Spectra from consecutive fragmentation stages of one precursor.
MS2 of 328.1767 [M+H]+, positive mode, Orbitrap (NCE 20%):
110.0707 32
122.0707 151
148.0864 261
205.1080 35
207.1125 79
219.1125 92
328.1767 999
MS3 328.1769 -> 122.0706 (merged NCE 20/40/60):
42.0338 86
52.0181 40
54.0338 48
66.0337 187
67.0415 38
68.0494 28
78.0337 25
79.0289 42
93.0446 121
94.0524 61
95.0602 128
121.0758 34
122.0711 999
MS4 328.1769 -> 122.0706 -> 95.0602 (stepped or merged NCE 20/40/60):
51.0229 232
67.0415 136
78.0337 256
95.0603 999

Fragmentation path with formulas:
C17H22N5O2+ -(C11H14N2O2)-> C6H8N3+ -(CHN)-> C5H7N2+
Based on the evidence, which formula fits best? C17H21N5O2
Deduced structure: Cc1ccc(N2CC(N(C)C(=O)c3noc4c3CCCC4)C2)nn1
